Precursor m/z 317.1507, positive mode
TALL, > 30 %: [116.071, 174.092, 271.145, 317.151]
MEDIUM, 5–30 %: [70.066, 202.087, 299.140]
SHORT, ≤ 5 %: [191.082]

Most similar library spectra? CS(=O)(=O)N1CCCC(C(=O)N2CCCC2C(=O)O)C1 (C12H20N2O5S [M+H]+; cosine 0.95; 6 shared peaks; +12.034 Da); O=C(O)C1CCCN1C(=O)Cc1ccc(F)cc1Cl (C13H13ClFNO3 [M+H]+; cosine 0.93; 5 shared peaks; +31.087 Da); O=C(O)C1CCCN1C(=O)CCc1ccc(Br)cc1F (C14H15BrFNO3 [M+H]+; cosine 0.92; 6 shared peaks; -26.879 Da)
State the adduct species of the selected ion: [M+H]+
Which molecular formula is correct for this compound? C17H20N2O4
Which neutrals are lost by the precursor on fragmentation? CH2O2 (formic acid (or H2O + CO)) to 271.145
Motif-indicating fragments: 70.066 = pyrrolinium (proline/pyrrolidine immonium)
Propose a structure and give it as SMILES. c1cc(N2CCCC2=O)ccc1CC(=O)N1CCCC1C(=O)O
Which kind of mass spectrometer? Bruker timsTOF Pro 2
CE: 20 eV
CCS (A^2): 177.9
